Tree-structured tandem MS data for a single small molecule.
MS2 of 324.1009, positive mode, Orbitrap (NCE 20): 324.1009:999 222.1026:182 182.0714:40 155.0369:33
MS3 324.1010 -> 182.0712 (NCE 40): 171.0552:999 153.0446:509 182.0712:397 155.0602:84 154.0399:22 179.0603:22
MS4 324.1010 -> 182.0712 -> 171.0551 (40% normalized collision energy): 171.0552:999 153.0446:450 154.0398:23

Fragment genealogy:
C17H15ClN5+ -(C6H7ClN2)-> C11H8N3+
1. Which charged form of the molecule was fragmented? [M+H]+
2. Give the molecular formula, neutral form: C17H14ClN5
3. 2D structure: N#Cc1cc(N2CC(Cn3cc(Cl)cn3)C2)nc2ccccc12
